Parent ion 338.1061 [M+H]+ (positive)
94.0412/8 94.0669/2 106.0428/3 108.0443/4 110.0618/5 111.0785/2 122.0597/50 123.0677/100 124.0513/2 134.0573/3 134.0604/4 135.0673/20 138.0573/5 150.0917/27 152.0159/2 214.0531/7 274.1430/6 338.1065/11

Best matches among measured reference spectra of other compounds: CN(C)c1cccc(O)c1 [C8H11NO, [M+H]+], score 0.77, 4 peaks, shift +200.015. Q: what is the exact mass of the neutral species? 337.0984. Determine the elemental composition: C16H19NO5S. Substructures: phenol; methoxy; aniline nitrogen; sulfonamide; benzene ring. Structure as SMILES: COc1ccc(OCCS(=O)(=O)N(C)c2ccc(O)cc2)cc1. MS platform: Bruker timsTOF Pro 2. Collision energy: stepped 20/40/60 eV. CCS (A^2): 174.4.
